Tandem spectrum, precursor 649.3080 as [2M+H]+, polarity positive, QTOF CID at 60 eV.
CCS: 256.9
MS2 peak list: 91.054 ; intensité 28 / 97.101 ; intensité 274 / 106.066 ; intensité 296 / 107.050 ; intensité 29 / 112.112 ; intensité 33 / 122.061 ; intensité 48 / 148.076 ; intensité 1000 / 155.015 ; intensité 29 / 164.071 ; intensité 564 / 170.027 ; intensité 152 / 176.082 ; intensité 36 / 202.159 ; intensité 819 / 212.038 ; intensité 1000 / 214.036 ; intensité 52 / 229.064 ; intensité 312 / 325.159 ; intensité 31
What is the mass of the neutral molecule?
324.1508
Any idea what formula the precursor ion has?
C32H49N4O6S2+
Can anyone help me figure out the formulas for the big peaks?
229.064 C9H13N2O3S+, 212.038 C9H10NO3S+, 148.076 C9H10NO+
Give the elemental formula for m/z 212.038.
C9H10NO3S+
Which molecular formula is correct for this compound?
C16H24N2O3S
How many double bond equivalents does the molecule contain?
6
Structural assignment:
CC(=O)NCc1ccc(S(=O)(=O)NCC2CCCCC2)cc1
